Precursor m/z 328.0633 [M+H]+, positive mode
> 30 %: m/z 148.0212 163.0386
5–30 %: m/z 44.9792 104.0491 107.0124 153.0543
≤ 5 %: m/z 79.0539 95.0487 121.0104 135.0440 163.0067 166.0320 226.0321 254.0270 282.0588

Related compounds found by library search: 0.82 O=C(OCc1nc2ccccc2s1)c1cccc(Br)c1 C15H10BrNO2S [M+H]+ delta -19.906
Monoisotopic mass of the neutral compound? 327.0565
Formula: C17H13NO4S
Give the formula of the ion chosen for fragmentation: C17H14NO4S+
Functional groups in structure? ester; benzene ring; thiazole
Give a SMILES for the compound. O=C(OCc1nc2ccccc2s1)c1ccc2c(c1)OCCO2
Instrument: Orbitrap ID-X
Which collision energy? NCE 60%
